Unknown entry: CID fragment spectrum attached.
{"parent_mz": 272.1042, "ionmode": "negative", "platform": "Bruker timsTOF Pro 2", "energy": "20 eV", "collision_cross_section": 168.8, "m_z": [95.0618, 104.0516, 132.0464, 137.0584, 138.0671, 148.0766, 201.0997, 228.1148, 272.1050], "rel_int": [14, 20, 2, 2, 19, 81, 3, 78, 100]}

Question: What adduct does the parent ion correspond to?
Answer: [M-H]-
Question: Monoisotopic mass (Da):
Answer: 273.1113
Question: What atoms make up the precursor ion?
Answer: C14H14N3O3-
Question: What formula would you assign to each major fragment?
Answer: 228.1148 C13H14N3O-, 148.0766 C9H10NO-, 104.0516 C7H6N-
Question: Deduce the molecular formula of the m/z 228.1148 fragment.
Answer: C13H14N3O-
Question: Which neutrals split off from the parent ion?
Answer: CO2 (carbon dioxide) to 228.1148
Question: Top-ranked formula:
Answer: C14H15N3O3
Question: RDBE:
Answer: 9
Question: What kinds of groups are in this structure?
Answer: carboxylic acid, amide, benzene ring, pyrazole
Question: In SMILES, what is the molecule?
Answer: Cc1cnn(CC(=O)NCc2ccc(C(=O)O)cc2)c1
